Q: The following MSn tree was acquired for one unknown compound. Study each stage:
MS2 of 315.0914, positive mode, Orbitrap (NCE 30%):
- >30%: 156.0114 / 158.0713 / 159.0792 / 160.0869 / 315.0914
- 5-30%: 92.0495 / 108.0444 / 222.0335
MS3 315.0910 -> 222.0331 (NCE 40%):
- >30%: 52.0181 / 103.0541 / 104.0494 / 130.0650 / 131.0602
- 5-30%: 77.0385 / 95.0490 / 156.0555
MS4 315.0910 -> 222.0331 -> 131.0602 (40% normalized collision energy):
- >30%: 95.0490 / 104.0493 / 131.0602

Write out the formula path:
C15H15N4O2S+ -(C6H7N)-> C9H8N3O2S+
- Note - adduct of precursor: [M+H]+
- Give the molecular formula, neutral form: C15H14N4O2S
- Name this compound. sulfaphenazole
- Structure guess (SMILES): Nc1ccc(S(=O)(=O)Nc2ccnn2-c2ccccc2)cc1
